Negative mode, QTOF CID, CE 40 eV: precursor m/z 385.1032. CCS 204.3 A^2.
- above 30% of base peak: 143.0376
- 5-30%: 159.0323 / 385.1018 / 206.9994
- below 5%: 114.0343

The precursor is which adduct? [M-H]-. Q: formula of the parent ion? C20H18FN2O3S-. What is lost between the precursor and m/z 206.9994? C11H13FN. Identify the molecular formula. C20H19FN2O3S. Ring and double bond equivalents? 12. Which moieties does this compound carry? sulfonamide, benzene ring, pyridine, pyrrolidine, aryl fluoride. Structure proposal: c1cc(F)ccc1CC1CCCN1S(=O)(=O)c1ccc2[nH]c(=O)ccc2c1.
